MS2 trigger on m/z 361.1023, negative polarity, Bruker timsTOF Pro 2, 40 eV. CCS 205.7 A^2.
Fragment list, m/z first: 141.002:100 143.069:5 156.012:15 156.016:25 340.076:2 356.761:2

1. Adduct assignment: [M-H]-
2. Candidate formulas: C18H19FN2O3S (-1.3 ppm), C20H23ClO2S (-3.2 ppm), C13H25ClF2N2OS2 (+8.5 ppm); 121 CHNOPSFCl formulas within 10 ppm
3. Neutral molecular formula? C18H19FN2O3S
4. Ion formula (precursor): C18H18FN2O3S-
5. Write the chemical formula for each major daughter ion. 156.012 C6H6NO2S-, 141.002 C6H5O2S-
6. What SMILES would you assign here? O=C(Nc1ccccc1F)C1CCN(S(=O)(=O)c2ccccc2)CC1
